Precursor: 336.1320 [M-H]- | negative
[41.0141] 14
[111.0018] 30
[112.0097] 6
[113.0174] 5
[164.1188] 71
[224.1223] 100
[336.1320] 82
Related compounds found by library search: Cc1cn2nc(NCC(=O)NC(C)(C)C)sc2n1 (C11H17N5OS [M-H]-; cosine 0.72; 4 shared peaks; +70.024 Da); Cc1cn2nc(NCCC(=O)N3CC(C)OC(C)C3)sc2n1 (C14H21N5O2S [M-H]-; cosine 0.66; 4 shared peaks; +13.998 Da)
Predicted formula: C15H23N5S2
Equivalents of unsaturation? 7
SMILES: Cc1cn2nc(NCC3(N4CCSCC4)CCCC3)sc2n1
Instrument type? Orbitrap ID-X
Which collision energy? NCE 20/30/60 merged
